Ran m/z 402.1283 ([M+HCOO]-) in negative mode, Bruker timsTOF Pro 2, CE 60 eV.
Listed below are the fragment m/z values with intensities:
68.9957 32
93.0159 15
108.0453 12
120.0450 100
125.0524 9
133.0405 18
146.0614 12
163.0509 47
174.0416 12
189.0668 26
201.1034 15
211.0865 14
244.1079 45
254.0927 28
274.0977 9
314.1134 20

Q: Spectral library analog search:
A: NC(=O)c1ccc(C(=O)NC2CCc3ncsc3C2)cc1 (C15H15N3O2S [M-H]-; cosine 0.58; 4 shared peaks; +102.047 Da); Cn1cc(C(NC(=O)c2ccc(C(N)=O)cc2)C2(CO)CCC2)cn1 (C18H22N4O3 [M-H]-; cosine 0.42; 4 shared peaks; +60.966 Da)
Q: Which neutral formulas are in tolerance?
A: C16H18F3N3O3 (+0.2 ppm), C17H22F2NO3P (-1.2 ppm), C14H29ClNO3PS (+1.9 ppm), C12H28N3O3PS2 (-2.4 ppm), C11H16F5N7O (-9.9 ppm); 77 CHNOPSFCl formulas within 10 ppm
Q: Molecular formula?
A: C16H18F3N3O3
Q: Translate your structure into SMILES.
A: CC(=O)N1CC(NC(=O)c2cccc(C(N)=O)c2)CCC1C(F)(F)F
